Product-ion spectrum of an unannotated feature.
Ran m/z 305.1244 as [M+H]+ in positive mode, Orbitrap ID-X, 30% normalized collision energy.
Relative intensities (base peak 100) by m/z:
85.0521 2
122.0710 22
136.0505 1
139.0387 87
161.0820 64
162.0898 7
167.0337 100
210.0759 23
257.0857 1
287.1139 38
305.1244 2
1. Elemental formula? C14H16N4O4
2. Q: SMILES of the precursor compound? c1cnc(NCCNC(=O)COc2coc(C)cc2=O)nc1
